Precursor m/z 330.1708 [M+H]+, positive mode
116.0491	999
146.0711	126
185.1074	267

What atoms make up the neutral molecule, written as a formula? C20H19N5. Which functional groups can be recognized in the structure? tertiary amine; nitrile; benzene ring; pyrrolidine. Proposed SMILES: N#Cc1ccc(CN2CCCC2c2nc(-c3ccccc3)n[nH]2)cc1. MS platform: Orbitrap ID-X. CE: NCE 60.
